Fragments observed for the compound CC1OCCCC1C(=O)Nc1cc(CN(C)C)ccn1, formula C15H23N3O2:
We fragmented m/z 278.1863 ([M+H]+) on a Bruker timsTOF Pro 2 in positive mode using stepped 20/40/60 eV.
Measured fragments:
ABUNDANT (above 30% of base peak): 278.187 [C15H24N3O2+],152.119 [C8H14N3+] | LESS ABUNDANT (5-30%): 260.176 [C15H22N3O+],178.098 [C9H12N3O+],121.040 [C6H5N2O+],99.081 [C6H11O+],95.061 [C5H7N2+],78.034 [C5H4N+] | LOW ABUNDANCE (below 5%): 221.129 [C12H17N2O2+],216.150 [C13H18N3+],107.061 [C6H7N2+],81.071 [C6H9+]
